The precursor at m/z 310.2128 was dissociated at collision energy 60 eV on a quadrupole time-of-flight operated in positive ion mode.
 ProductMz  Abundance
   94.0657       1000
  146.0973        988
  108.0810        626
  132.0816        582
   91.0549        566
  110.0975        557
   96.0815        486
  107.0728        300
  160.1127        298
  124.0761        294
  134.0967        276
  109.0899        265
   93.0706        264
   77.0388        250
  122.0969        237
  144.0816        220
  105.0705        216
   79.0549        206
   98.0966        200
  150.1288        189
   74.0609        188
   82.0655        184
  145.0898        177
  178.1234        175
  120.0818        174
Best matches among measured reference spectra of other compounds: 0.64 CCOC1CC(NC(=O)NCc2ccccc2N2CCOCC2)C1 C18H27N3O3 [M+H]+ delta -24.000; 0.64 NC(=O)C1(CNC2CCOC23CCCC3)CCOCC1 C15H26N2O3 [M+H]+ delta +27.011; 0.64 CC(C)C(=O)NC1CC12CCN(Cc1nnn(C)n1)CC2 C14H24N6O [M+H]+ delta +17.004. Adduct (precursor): [M+H]+. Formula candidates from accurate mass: C16H27N3O3 (+0.9 ppm), C14H32NO4P (-4.4 ppm), C9H24FN9O2 (+5.9 ppm); 15 CHNOPSFCl formulas within 10 ppm. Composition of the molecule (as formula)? C16H27N3O3. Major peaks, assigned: 146.0973 C10H12N+, 132.0816 C9H10N+, 110.0975 C7H12N+, 108.0810 C7H10N+, 107.0728 C7H9N+, 96.0815 C6H10N+, 94.0657 C6H8N+, 91.0549 C7H7+. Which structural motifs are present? amide; tertiary amine; piperidine. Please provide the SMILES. CC(=O)N1CC(NC(=O)C2CCOC2C2CCN(C)CC2)C1. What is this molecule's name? (2R,3S)-N-(1-acetylazetidin-3-yl)-2-(1-methylpiperidin-4-yl)oxolane-3-carboxamide.
